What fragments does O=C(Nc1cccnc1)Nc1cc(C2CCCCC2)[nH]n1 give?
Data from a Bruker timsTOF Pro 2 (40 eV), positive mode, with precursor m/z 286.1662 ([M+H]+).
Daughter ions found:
DOMINANT: 166.1341, 121.0401, 95.0611, 84.0562
INTERMEDIATE: 192.1134, 110.0354, 83.0862
MINOR: 268.1563, 78.0345
Collision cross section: 177.8
